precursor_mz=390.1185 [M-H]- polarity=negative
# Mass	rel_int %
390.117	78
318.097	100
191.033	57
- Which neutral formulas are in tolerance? C20H22FNO4S (+1.1 ppm), C20H23ClFN3S (-7.0 ppm), C14H21N3O10 (+7.9 ppm), C17H18FN5O5 (-8.7 ppm); 123 CHNOPSFCl formulas within 10 ppm
- Elemental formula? C20H22FNO4S
- Main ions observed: 318.097 C17H17FNO2S-; 191.033 C11H8FS-
- Annotated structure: Cc1sc(C(=O)N(CCC(=O)O)C2CCOCC2)cc1-c1ccc(F)cc1
- Proposed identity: 3-{1-[4-(4-fluorophenyl)-5-methylthiophen-2-yl]-N-(oxan-4-yl)formamido}propanoic acid
- Which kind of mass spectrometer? Bruker timsTOF Pro 2
- Energy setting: 20 eV
- Collision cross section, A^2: 205.4
